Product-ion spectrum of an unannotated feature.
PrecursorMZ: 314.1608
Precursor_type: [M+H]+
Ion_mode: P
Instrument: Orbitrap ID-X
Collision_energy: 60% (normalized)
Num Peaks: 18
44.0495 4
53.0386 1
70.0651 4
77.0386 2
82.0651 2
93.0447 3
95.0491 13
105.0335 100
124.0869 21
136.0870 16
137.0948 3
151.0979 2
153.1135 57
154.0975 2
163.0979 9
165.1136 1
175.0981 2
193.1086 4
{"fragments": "153.1135 C7H13N4+; 124.0869 C6H10N3+; 105.0335 C7H5O+", "diagnostic_ions": "105.0335 = benzoyl; 77.0386 = phenyl", "formula": "C16H19N5O2", "rdbe": "10", "smiles": "CN(C)c1ccnc(CNC(=O)CNC(=O)c2ccccc2)n1"}
